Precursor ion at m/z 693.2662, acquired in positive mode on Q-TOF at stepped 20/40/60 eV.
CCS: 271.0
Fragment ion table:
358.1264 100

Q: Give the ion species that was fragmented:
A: [2M+Na]+
Q: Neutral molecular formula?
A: C18H17N5O2
Q: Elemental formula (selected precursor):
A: C36H34N10NaO4+
